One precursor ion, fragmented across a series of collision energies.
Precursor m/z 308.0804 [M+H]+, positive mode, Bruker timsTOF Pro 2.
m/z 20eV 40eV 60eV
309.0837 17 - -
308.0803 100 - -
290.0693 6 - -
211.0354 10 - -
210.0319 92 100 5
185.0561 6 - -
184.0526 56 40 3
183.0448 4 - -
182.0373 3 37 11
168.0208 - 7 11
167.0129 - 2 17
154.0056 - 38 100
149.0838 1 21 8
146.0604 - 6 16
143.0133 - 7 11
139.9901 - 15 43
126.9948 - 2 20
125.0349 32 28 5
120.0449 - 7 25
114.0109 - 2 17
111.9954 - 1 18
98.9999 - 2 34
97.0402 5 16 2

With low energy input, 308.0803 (C14H15ClN3O3+) is the prominent product ion; with high energy input, 154.0056 (C7H5ClNO+) is.
fragments: 210.0319 C10H9ClNO2+; 184.0526 C9H11ClNO+; 182.0373 C9H9ClNO+; 168.0208 C8H7ClNO+; 154.0056 C7H5ClNO+; 146.0604 C9H8NO+; 139.9901 C6H3ClNO+; 126.9948 C6H4ClO+
formula: C14H14ClN3O3
name: 1-(8-chloro-2-methyl-3,4-dihydro-2H-1,4-benzoxazin-4-yl)-2-(5-methyl-1,3,4-oxadiazol-2-yl)ethan-1-one
smiles: Cc1nnc(CC(=O)N2CC(C)Oc3c(Cl)cccc32)o1
